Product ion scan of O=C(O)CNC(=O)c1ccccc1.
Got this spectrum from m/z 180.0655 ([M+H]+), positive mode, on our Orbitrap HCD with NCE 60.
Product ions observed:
<peaks>
51.023 <71>
53.038 <54>
77.038 <158>
89.998 <22>
95.049 <1000>
105.033 <416>
</peaks>
